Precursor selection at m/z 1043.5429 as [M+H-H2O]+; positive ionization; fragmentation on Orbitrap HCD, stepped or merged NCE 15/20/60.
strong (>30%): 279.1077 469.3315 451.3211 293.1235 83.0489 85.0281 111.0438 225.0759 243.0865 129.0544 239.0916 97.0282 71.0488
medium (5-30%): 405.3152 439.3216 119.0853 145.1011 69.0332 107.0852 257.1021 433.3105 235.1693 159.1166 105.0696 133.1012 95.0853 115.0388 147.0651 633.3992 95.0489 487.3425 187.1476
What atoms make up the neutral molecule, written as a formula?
C52H84O22
Major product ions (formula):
469.3315 C30H45O4+, 451.3211 C30H43O3+, 293.1235 C12H21O8+, 279.1077 C11H19O8+, 83.0489 C5H7O+
Identify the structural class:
Triterpenoids
Propose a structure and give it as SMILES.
CC1OC(OC2C(O)COC(OC3C(C)OC(OC4C(OC(=O)C56CCC(C)(C)CC5C5=CCC7C8(C)CC(O)C(O)C(C)(CO)C8C(O)CC7(C)C5(C)CC6)OCC(O)C4O)C(O)C3O)C2O)C(O)C(O)C1O
